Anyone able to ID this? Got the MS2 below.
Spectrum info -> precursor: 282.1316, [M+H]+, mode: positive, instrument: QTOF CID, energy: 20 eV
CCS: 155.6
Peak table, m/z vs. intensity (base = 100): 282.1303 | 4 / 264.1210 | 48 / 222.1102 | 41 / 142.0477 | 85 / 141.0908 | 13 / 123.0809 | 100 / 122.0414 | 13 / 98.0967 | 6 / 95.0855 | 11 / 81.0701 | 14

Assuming [M+H]+, what neutral mass results? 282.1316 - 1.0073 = 281.1243 Da.
The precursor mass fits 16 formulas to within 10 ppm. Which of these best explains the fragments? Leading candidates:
C12H18F3NO3 +1.6 ppm, 100%
C10H15N7O3 +2.4 ppm, 96%
C8H20N5O4P -3.4 ppm, 96%
C15H17F2NO2 +5.6 ppm, 100%
Fragment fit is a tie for C12H18F3NO3 and C15H17F2NO2. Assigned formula C12H18F3NO3 (+1.6 ppm, RDBE 3).
Assigned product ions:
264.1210 C12H17F3NO2+, loss of water (H2O)
222.1102 C10H15F3NO+, loss of acetic acid (C2H4O2)
142.0477 C4H7F3NO+, loss of C8H12O2
141.0908 C8H13O2+, loss of C4H6F3NO
123.0809 C8H11O+, loss of C4H8F3NO2
122.0414 C4H6F2NO+, loss of C8H13FO2
98.0967 C6H12N+, loss of C6H7F3O3
95.0855 C7H11+, loss of C5H8F3NO3
81.0701 C6H9+, loss of C6H10F3NO3
Give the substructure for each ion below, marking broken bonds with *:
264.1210 *C(=O)CC1(NC(=O)CCC(F)(F)F)CCCCC1
222.1102 *C1(NC(=O)CCC(F)(F)F)CCCCC1
142.0477 *NC(=O)CCC(F)(F)F
141.0908 *C1(CC(=O)O)CCCCC1
This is 2-[1-(4,4,4-trifluorobutanamido)cyclohexyl]acetic acid (C12H18F3NO3): O=C(O)CC1(NC(=O)CCC(F)(F)F)CCCCC1
